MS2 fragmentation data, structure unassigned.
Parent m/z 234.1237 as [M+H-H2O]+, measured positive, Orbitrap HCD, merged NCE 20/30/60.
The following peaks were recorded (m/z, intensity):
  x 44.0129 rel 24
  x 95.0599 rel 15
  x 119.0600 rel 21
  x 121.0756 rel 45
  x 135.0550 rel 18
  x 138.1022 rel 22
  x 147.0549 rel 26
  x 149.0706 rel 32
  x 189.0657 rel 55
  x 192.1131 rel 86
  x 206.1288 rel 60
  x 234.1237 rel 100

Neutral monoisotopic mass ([M+H-H2O]+): 234.1237 + 17.0033 = 251.1270 Da
Note: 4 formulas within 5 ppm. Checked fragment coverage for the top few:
C12H17N3O3 0.0 ppm, 100%
C7H18ClN7O +3.4 ppm, 49%
C9H18FN3O4 -4.6 ppm, 65%
C12H17N3O3 was retained as the molecular formula: 0.0 ppm, RDBE 6, best fragment agreement.
Assigned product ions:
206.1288 C11H16N3O+, loss of carbon monoxide (CO)
192.1131 C10H14N3O+, loss of C2H2O
189.0657 C10H9N2O2+, loss of dimethylamine or ethylamine (C2H7N)
149.0706 C8H9N2O+, loss of C4H7NO
121.0756 C7H9N2+, loss of C5H7NO2
These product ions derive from CCN1C(=O)CCC(C(=O)O)C1c1cnn(C)c1, molecular formula C12H17N3O3.
